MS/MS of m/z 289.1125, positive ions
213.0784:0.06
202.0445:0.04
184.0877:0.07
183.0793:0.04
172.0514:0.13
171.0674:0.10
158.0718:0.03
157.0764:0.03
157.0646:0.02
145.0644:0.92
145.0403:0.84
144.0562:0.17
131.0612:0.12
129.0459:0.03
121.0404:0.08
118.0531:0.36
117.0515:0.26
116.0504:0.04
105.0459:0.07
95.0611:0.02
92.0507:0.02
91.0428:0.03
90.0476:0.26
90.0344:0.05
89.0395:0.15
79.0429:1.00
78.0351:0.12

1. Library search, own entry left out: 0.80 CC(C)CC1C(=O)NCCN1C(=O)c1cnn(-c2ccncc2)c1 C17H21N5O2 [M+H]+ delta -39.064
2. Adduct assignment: [M+H]+
3. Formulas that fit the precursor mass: C9H11F3N8 (-2.3 ppm), C14H16N4OS (+2.6 ppm), C11H22F2O2S2 (+8.0 ppm); 35 CHNOPSFCl formulas within 10 ppm
4. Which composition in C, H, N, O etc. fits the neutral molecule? C14H16N4OS
5. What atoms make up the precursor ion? C14H17N4OS+
6. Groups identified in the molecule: amide, thioether, pyridine, pyrazole
7. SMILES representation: CSC1(CNC(=O)c2cnn(-c3cccnc3)c2)CC1
8. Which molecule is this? N-{[1-(methylsulfanyl)cyclopropyl]methyl}-1-(pyridin-3-yl)-1H-pyrazole-4-carboxamide
9. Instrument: Bruker timsTOF Pro 2
10. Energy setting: 60 eV
11. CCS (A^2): 181.0
